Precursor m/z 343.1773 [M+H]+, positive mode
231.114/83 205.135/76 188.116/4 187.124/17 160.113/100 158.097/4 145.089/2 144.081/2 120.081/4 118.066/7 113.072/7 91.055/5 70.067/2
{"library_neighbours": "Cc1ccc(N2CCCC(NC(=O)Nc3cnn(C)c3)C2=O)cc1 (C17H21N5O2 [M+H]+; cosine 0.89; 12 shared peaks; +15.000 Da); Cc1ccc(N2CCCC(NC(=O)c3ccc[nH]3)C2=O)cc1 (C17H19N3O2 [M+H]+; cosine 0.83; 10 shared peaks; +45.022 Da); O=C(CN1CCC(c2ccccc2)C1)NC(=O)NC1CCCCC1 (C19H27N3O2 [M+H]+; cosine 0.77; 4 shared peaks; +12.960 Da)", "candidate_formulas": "C18H22N4O3 (+2.4 ppm), C13H23ClN8O (+4.9 ppm), C18H22F4N2 (-5.5 ppm), C14H28ClFN2O4 (-6.3 ppm), C11H19FN10O2 (+6.9 ppm); 46 CHNOPSFCl formulas within 10 ppm", "formula": "C18H22N4O3", "fragments": "231.114 C13H15N2O2+; 205.135 C12H17N2O+; 187.124 C12H15N2+; 160.113 C11H14N+; 120.081 C8H10N+; 118.066 C8H8N+; 113.072 C5H9N2O+; 91.055 C7H7+", "smiles": "Cc1ccc(N2CCCC(NC(=O)NCc3cc(C)on3)C2=O)cc1", "instrument": "Bruker timsTOF Pro 2", "collision_energy": "stepped 20/40/60 eV", "ccs": "184.7"}
